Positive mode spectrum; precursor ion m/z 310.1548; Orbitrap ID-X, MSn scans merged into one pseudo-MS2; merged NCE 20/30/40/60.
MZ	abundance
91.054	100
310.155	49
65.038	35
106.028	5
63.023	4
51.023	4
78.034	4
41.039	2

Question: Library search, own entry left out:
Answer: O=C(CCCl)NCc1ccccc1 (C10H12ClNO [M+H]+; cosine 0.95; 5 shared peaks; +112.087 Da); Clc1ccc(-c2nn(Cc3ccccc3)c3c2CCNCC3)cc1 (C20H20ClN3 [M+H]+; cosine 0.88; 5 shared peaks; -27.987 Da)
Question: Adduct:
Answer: [M+H]+
Question: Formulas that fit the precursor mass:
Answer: C18H19N3O2 (-0.7 ppm), C11H19N9S (-2.9 ppm), C13H22F3N3S (-3.7 ppm), C15H20FN3O3 (-4.4 ppm); 14 CHNOPSFCl formulas within 5 ppm
Question: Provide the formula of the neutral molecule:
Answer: C18H19N3O2
Question: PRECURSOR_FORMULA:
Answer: C18H20N3O2+
Question: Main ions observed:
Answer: 106.028 C6H4NO+; 91.054 C7H7+; 65.038 C5H5+; 63.023 C5H3+; 51.023 C4H3+
Question: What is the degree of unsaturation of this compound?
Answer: 11
Question: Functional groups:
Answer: amide; lactam; benzene ring; pyridine
Question: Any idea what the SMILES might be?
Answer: O=C(NCC1CC(=O)N(Cc2ccccc2)C1)c1cccnc1
